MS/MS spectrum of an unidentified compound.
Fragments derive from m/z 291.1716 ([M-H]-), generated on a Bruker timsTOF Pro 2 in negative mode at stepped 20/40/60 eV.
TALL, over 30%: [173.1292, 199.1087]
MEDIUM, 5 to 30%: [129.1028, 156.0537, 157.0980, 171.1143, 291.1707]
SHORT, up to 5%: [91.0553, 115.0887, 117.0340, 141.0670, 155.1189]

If [M-H]- is correct, the neutral compound is 291.1716 + 1.0073 = 292.1789 Da.
Even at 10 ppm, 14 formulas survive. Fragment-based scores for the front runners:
C16H24N2O3 +0.6 ppm, 98%
C9H24N8OS -1.7 ppm, 32%
C13H25FN2O4 -3.3 ppm, 95%
C10H25N6O2P +4.2 ppm, 73%
C9H21FN8O2 +5.9 ppm, 73%
Best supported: C16H24N2O3, mass error +0.6 ppm, RDBE 6.
Assign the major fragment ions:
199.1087 C9H15N2O3-, loss of toluene (C7H8)
173.1292 C8H17N2O2-, loss of C8H6O
171.1143 C8H15N2O2-, loss of C8H8O
157.0980 C7H13N2O2-, loss of C9H10O
156.0537 C6H8N2O3-, loss of C10H15
155.1189 C8H15N2O-, loss of C8H8O2
141.0670 C6H9N2O2-, loss of C10H14O
129.1028 C6H13N2O-, loss of C10H10O2
115.0887 C5H11N2O-, loss of C11H12O2
Substructures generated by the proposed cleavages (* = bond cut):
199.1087 *C(=O)NC(C(=O)NCC(C)O)C(C)C
173.1292 *NC(C(=O)NCC(C)O)C(C)C
171.1143 *NC(C(=O)NCC(C)O)C(C)C
156.0537 *C(=O)NC(*)C(=O)NCC(C)O
Structure: CC(O)CNC(=O)C(NC(=O)Cc1ccccc1)C(C)C (C16H24N2O3).
